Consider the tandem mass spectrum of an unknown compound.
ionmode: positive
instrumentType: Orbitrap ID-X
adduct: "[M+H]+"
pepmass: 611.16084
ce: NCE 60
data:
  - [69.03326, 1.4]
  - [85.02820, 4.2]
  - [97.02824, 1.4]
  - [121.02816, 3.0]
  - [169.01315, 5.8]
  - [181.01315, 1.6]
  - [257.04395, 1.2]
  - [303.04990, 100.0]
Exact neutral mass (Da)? 610.1534. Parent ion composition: C27H31O16+. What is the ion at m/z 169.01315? C7H5O5+. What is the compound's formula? C27H30O16. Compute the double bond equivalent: 13. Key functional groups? phenol; alcohol; glycoside; benzene ring. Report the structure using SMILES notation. OC1C(OC2C(O)C(C)OC(Oc3cc(O)c4c(=O)c(O)c(-c5ccc(O)cc5)oc4c3O)C2O)OC(CO)C(O)C1O. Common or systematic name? Rhodiosin.
